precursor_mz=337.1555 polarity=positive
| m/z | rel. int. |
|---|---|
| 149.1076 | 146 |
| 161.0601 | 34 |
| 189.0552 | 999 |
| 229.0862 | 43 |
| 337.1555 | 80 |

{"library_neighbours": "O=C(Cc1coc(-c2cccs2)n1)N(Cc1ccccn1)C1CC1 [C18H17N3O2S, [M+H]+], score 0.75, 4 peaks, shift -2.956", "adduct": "[M+H]+", "neutral_mass": "336.1474", "candidate_formulas": "C20H20N2O3 (+2.5 ppm), C19H25ClO3 (-3.0 ppm), C12H25ClN6OS (-5.0 ppm); 53 CHNOPSFCl formulas within 10 ppm", "formula": "C20H20N2O3", "precursor_ion": "C20H21N2O3+", "rdbe": "12", "groups": "amide; methoxy; benzene ring; pyridine; furan", "smiles": "COc1ccc2c(CC(=O)N(Cc3cccnc3)C3CC3)coc2c1", "instrument": "Bruker timsTOF Pro 2", "collision_energy": "20 eV", "ccs": "175.3"}
